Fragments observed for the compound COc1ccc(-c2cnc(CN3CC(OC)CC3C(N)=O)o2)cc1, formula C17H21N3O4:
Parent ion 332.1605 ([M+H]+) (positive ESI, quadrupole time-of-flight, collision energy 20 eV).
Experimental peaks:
[133.0654:0.06], [188.0712:1.00] (C11H10NO2+), [287.1392:0.08] (C16H19N2O3+), [332.1609:0.03] (C17H22N3O4+)
CCS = 181.4
